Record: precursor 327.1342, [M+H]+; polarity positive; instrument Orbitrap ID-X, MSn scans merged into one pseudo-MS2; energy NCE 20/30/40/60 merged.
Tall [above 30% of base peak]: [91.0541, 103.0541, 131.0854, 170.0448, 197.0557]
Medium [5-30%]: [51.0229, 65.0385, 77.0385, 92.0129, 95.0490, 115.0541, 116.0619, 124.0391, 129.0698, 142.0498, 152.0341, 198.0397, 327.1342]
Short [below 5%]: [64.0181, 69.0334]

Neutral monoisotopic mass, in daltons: 326.1267. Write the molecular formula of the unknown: C18H18N2O4. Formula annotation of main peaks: 197.0557 C8H9N2O4+; 131.0854 C10H11+; 124.0391 C6H6NO2+; 116.0619 C9H8+; 115.0541 C9H7+; 103.0541 C8H7+; 92.0129 C5H2NO+; 91.0541 C7H7+. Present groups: carboxylic acid; amide; methoxy; benzene ring; pyridine. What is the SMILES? COc1cc(C(=O)O)nc(C(=O)NCC2(c3ccccc3)CC2)c1.
